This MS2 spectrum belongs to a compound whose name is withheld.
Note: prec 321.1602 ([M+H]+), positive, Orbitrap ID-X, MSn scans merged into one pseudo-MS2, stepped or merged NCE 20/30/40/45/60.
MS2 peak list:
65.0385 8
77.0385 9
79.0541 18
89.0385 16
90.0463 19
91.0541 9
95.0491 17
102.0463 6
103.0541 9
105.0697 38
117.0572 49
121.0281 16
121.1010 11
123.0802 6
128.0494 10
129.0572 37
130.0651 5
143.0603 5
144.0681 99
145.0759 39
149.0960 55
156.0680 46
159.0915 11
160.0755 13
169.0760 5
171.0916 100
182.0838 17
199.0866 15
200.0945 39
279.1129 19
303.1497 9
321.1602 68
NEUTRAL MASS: 320.1525
PRECURSOR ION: C20H21N2O2+
FRAGMENTS: 200.0945 C12H12N2O+; 171.0916 C11H11N2+; 156.0680 C10H8N2+; 149.0960 C10H13O+; 145.0759 C9H9N2+; 144.0681 C9H8N2+; 129.0572 C9H7N+; 105.0697 C8H9+
FORMULA: C20H20N2O2
RDBE: 12
GROUPS: amide; benzene ring; pyridine
SMILES: Cc1ccc(OC(C)C(=O)Nc2cccc3cccnc23)c(C)c1
